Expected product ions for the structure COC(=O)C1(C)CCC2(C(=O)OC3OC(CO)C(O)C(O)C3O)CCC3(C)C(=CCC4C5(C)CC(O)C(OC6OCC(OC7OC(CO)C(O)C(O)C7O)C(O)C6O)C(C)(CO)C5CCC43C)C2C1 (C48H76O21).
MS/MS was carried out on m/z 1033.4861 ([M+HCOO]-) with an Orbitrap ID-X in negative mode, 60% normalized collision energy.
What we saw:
- STRONG (>30%): 71.0133 / 101.0237 / 85.0289 / 113.0237 / 59.0133 / 531.3340 / 89.0238 / 483.3089
- MEDIUM (5-30%): 481.2987 / 73.0290 / 511.3077 / 161.0443
